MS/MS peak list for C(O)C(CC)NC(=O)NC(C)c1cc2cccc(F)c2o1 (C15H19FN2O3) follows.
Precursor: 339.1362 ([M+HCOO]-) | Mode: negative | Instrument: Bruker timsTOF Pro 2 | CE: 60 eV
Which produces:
m/z	height
89.0401	0.05
96.0326	0.05
117.0347	0.03
135.0254	0.10
137.0405	1.00
162.0352	0.09
178.0681	0.39
CCS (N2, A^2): 183.0
